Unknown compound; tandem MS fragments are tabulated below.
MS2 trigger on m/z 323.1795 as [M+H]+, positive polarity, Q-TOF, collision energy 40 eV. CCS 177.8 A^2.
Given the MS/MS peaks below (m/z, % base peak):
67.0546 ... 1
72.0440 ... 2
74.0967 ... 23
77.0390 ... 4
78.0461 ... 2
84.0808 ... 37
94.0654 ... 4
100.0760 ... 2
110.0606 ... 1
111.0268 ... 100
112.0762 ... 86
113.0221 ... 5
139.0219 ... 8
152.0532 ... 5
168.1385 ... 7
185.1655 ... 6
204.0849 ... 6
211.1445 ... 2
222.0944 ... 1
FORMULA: C17H26N2O2S
SMILES: CCN(CC)C(=O)C1CCN(C(=O)Cc2ccc(C)s2)CC1
